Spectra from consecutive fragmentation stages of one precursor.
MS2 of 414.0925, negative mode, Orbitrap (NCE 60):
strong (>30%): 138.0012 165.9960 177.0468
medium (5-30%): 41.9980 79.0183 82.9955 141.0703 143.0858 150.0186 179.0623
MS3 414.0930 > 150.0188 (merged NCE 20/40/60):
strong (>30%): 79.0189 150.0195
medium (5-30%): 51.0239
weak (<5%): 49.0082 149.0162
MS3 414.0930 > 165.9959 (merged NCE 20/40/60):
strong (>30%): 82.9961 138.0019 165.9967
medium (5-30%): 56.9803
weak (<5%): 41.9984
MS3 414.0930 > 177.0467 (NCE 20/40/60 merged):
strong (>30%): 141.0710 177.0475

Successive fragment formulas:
C22H21ClNO3S- -(C15H17ClS)-> C7H4NO3-
C22H21ClNO3S- -(C15H17ClO)-> C7H4NO2S-
C22H21ClNO3S- -(C11H11NO3S)-> C11H10Cl-
Note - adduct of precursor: [M-H]-
Anyone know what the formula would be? C22H22ClNO3S
Molecular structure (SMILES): O=C(NCC(O)(c1ccsc1)c1ccco1)C1(c2ccc(Cl)cc2)CCCC1
